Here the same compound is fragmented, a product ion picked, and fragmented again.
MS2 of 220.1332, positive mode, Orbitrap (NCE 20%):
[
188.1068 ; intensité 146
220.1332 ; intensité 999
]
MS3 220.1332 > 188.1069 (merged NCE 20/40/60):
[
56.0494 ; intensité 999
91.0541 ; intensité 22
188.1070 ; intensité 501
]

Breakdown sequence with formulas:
C13H18NO2+ -(CH4O)-> C12H14NO+
- Adduct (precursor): [M+H]+
- Provide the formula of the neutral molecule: C13H17NO2
- Structure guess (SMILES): COC(=O)c1cccc(C2CCNCC2)c1
- What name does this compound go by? Methyl 3-(piperidin-4-yl)benzoate
